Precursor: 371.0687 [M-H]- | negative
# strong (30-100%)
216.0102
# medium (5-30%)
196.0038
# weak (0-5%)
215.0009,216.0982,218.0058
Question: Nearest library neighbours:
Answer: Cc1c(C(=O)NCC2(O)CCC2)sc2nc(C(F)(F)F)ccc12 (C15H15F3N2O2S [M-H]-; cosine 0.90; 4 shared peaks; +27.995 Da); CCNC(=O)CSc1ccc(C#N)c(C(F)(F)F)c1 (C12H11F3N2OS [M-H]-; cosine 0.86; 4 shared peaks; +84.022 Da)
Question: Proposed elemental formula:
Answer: C16H15F3N2O3S
Question: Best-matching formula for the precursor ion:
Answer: C16H14F3N2O3S-
Question: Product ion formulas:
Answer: 196.0038 C9H4F2NS-
Question: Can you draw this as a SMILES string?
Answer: Cc1c(C(=O)N2CCCC(C(=O)O)C2)sc2nc(C(F)(F)F)ccc12
Question: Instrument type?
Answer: Bruker timsTOF Pro 2
Question: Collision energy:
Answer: 40 eV
Question: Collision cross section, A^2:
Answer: 182.3
